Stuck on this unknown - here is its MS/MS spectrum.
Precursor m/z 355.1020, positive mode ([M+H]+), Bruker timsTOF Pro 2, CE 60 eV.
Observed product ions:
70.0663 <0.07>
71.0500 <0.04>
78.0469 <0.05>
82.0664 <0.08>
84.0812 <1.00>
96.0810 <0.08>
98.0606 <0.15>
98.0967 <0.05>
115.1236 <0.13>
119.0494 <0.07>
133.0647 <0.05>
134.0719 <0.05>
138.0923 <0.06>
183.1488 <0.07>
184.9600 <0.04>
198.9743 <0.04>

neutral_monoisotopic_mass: 354.0943. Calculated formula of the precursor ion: C16H24BrN2O2+. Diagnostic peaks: 70.0663 = pyrrolinium (proline/pyrrolidine immonium). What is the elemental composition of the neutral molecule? C16H23BrN2O2. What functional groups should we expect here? amide, secondary amine, benzene ring, pyrrolidine, aryl bromide. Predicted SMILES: CNCC1CCN(C(=O)CCCOc2ccccc2Br)C1.
